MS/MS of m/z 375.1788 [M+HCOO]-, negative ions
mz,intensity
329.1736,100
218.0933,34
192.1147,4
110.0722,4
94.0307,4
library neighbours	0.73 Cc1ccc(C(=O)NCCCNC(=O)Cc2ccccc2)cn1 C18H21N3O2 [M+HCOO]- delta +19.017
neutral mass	330.1804
candidate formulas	C16H22N6O2 (+0.5 ppm), C13H26ClF3N4 (+2.4 ppm), C15H26F4O3 (-3.7 ppm), C15H26N2O6 (+4.6 ppm), C18H31ClOS (+6.6 ppm); 35 CHNOPSFCl formulas within 10 ppm
formula	C16H22N6O2
fragments	329.1736 C16H21N6O2-; 218.0933 C11H12N3O2-; 192.1147 C10H14N3O-
smiles	c1cnc(N2CCOCC2)c(CNC(=O)Nc2cnn(CC)c2)c1
instrument	Bruker timsTOF Pro 2
collision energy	stepped 20/40/60 eV
ccs	196.4
